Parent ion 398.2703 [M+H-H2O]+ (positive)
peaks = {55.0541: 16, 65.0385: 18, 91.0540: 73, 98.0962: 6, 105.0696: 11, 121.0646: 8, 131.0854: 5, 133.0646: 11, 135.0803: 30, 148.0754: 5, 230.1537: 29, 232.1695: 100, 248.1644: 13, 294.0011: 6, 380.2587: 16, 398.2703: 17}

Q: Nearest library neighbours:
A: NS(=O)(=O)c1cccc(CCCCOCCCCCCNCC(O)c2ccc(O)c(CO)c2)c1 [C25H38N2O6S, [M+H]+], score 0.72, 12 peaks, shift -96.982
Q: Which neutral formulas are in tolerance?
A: C18H37N7O2S (+1.6 ppm), C17H39ClFN5O3 (+2.5 ppm), C25H37NO4 (+3.2 ppm), C23H39F2NOS (+3.7 ppm), C15H35F2N7O4 (+4.2 ppm); 18 CHNOPSFCl formulas within 5 ppm
Q: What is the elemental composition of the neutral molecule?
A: C25H37NO4
Q: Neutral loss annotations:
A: H2O (water) to 380.2587
Q: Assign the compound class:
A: Benzene and substituted derivatives / Benzyl alcohols
Q: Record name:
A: salmeterol
Q: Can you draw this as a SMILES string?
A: C(CCCCOCCCCc1ccccc1)CNCC(O)c1ccc(O)c(CO)c1
Q: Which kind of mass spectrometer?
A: Orbitrap ID-X, MSn scans merged into one pseudo-MS2
Q: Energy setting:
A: NCE 20/30/40/60 merged
